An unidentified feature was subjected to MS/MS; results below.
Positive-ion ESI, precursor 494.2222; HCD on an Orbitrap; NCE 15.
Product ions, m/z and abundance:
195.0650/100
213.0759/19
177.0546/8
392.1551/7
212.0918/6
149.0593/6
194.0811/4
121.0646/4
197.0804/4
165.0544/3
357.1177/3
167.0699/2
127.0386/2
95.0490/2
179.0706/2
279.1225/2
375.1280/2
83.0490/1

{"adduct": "[M+NH4]+", "neutral_mass": "476.1894", "precursor_ion": "C21H36NO12+", "fragments": "213.0759 C10H13O5+, 197.0804 C10H13O4+, 195.0650 C10H11O4+, 177.0546 C10H9O3+, 165.0544 C9H9O3+, 149.0593 C9H9O2+, 121.0646 C8H9O+", "formula": "C21H32O12", "rdbe": "6", "class": "Organic oxygen compounds > Organooxygen compounds > Carbohydrates and carbohydrate conjugates", "np_class": "Terpenoids; Monoterpenoids", "groups": "ester, alcohol, glycoside, epoxide", "smiles": "CC(C)CC(=O)OC1OC=C(COC2OC(CO)C(O)C(O)C2O)C2C3OC3C(O)(CO)C12", "name": "Kanokoside A", "reported_from": "Valeriana officinalis, Valeriana fauriei"}
